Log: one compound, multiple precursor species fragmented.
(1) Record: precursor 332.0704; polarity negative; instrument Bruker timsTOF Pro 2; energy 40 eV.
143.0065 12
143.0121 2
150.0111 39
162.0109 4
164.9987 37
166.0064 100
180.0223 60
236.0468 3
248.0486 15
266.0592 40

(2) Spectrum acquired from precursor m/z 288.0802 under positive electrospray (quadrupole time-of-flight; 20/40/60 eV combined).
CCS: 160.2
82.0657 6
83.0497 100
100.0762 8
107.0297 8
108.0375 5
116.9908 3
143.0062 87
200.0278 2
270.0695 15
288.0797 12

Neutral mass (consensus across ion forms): 287.0722 from 332.0704 as [M+HCOO]-; 287.0729 from 288.0802 as [M+H]+
formula	C13H15ClFNO3
fragments	from the [M+HCOO]- precursor, 266.0592 C13H13ClNO3-; 248.0486 C13H11ClNO2-; 180.0223 C9H7ClNO-; 166.0064 C8H5ClNO-; 150.0111 C8H5ClN-
smiles	O=C(Cc1c(F)cccc1Cl)NCC1(O)CCOC1
